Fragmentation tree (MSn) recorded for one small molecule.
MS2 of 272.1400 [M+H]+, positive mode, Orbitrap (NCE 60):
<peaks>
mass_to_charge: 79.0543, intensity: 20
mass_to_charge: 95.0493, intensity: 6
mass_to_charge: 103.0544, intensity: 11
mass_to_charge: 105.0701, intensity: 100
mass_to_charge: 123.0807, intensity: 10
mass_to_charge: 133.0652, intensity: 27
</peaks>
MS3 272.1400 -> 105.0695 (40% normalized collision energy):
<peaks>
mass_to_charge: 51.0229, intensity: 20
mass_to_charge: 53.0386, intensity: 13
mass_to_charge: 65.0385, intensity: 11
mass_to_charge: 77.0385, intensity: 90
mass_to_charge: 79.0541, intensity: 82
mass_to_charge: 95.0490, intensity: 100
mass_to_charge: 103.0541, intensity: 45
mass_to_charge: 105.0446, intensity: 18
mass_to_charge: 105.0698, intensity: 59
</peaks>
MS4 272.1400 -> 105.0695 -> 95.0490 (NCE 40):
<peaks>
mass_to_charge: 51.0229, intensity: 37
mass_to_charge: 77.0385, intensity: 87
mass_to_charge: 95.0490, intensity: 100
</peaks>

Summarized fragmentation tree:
C15H18N3O2+ -(C7H9N3O2)-> C8H9+
{"formula": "C15H17N3O2", "smiles": "Cc1cccc(C(=O)NCc2noc(C3CC3)n2)c1C"}
